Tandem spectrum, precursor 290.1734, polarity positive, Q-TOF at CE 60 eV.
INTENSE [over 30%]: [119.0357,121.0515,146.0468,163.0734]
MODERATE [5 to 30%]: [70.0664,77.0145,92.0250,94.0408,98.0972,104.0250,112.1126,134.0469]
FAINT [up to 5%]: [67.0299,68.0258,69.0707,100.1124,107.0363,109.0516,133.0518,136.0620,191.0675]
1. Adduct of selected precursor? [M+H]+
2. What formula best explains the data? C13H19N7O
3. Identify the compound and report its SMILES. C1CC(C)CCN1C(=O)Cn1cnc2c(N)nc(N)nc21
4. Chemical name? 2-(2,6-diamino-9H-purin-9-yl)-1-(4-methylpiperidin-1-yl)ethan-1-one
